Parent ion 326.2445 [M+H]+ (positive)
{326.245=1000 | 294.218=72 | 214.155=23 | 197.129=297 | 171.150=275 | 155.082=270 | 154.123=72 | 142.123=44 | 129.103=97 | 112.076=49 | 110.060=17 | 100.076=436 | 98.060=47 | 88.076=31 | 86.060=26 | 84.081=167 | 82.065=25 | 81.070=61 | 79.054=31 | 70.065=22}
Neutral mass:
325.2365
Possible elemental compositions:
C17H31N3O3 (+2.1 ppm), C17H31F4N (-6.3 ppm), C17H34ClF2N (+7.5 ppm); 12 CHNOPSFCl formulas within 10 ppm
Candidate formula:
C17H31N3O3
Major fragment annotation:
294.218 C16H28N3O2+, 197.129 C10H17N2O2+, 171.150 C9H19N2O+, 155.082 C7H11N2O2+, 154.123 C9H16NO+, 129.103 C6H13N2O+, 100.076 C5H10NO+, 84.081 C5H10N+
Which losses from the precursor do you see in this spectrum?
CH4O (methanol) to 294.218
Which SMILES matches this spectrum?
COCC1(CNC(=O)N2CC(C)C(N3CCOCC3)C2)CCC1
Instrument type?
Bruker timsTOF Pro 2
Energy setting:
stepped 20/40/60 eV
CCS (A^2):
178.7
